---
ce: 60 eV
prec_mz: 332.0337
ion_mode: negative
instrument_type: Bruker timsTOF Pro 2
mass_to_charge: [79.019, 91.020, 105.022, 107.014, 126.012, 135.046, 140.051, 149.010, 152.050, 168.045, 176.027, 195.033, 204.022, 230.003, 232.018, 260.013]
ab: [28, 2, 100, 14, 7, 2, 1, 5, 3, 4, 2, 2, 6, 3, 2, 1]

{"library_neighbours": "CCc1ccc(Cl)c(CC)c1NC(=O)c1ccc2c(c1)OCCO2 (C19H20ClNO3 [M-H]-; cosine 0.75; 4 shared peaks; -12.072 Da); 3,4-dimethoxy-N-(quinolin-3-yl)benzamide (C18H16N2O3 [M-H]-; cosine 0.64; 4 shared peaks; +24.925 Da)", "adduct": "[M-H]-", "formula": "C16H12ClNO5", "smiles": "O=C(Nc1cc(Cl)ccc1C(=O)O)c1ccc2c(c1)OCCO2"}
